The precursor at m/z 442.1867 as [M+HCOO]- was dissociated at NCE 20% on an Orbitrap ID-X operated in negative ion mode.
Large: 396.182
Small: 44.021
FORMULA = C23H27NO5
PRECURSOR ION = C24H28NO7-
SMILES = CCOC(=O)c1ccc(NC(=O)C2(c3ccc(OC)c(OC)c3)CCCC2)cc1
NAME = ethyl 4-({[1-(3,4-dimethoxyphenyl)cyclopentyl]carbonyl}amino)benzoate
